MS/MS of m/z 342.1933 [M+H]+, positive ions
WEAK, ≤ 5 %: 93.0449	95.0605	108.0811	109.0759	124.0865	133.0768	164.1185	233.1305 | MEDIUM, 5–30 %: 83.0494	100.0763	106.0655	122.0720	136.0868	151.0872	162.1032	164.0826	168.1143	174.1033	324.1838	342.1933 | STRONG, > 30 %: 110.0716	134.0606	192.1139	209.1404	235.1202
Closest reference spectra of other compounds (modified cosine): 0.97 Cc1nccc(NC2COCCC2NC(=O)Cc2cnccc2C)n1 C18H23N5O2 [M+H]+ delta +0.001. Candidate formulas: C9H25FN9O2P (+2.2 ppm), C18H23N5O2 (+2.5 ppm), C14H31NO6S (-3.5 ppm); 32 CHNOPSFCl formulas within 10 ppm. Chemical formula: C18H23N5O2. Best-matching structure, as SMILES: Cc1nccc(NC2COCCC2NC(=O)Cc2cccnc2C)n1. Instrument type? Bruker timsTOF Pro 2. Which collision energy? 40 eV. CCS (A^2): 182.9.
